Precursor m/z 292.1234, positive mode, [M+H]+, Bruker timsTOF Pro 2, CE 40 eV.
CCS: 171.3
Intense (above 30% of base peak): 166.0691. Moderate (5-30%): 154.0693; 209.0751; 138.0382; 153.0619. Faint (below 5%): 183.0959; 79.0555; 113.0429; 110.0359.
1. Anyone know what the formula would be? C13H17N5OS
2. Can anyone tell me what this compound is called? 1-(1H-pyrazol-4-yl)-3-[2-(4,5,6,7-tetrahydro-1,3-benzothiazol-2-yl)ethyl]urea
3. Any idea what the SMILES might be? O=C(NCCc1nc2c(s1)CCCC2)Nc1cn[nH]c1
